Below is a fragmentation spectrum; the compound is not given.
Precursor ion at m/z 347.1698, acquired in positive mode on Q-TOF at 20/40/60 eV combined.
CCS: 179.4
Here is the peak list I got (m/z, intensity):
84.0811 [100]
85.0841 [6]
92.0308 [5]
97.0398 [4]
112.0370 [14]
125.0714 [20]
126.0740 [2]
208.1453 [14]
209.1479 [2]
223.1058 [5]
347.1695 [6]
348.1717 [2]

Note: [M+H]+ assumed; M = 347.1698 - 1.0073 = 346.1625 Da.
A 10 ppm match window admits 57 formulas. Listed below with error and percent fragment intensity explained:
C8H21F3N10S +0.5 ppm, 94%
C15H21F3N4O2 +2.5 ppm, 95%
C15H24F2N4OS -3.9 ppm, 95%
C18H20F2N4O +5.8 ppm, 95%
C10H22N10O2S -6.6 ppm, 94%
Tie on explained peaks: C15H21F3N4O2 vs C18H20F2N4O. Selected C15H21F3N4O2 at +2.5 ppm, RDBE 6.
Fragment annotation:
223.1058 C9H14F3N2O+, loss of C6H8N2O
125.0714 C6H9N2O+, loss of C9H13F3N2O
112.0370 C3H5F3N+, loss of C12H17N3O2
97.0398 C4H5N2O+, loss of C11H17F3N2O
92.0308 C3H4F2N+, loss of C12H18FN3O2
84.0811 C5H10N+, loss of C10H12F3N3O2; tetrahydropyridinium (piperidine type)
Substructures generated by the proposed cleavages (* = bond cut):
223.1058 *C1CCCCN1C(=O)CNCC(F)(F)F
125.0714 *c1nnc(C2CCC2)o1
112.0370 *CNCC(F)(F)F
84.0811 *C1CCCCN1*
Solution: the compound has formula C15H21F3N4O2 and SMILES O=C(CNCC(F)(F)F)N1CCCCC1c1nnc(C2CCC2)o1.
